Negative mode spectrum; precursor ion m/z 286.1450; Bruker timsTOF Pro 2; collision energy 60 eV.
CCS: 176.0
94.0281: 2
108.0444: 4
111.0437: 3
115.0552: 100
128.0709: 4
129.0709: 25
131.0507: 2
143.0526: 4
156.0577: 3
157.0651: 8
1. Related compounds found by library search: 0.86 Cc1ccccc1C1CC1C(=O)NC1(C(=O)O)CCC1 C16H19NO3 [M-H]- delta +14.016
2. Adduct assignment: [M-H]-
3. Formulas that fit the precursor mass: C17H21NO3 (+0.5 ppm), C12H24F3NOS (-2.8 ppm), C7H22FN7O2S (-5.9 ppm), C11H23F2NO5 (-7.5 ppm); 17 CHNOPSFCl formulas within 10 ppm
4. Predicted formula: C17H21NO3
5. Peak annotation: 157.0651 C11H9O-, 129.0709 C10H9-, 128.0709 C6H10NO2-, 115.0552 C9H7-, 108.0444 C6H6NO-
6. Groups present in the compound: carboxylic acid; amide; benzene ring
7. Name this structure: 2-cyclopropyl-2-{[2-(2-methylphenyl)cyclopropyl]formamido}propanoic acid
8. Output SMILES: Cc1ccccc1C1CC1C(=O)NC(C)(C(=O)O)C1CC1
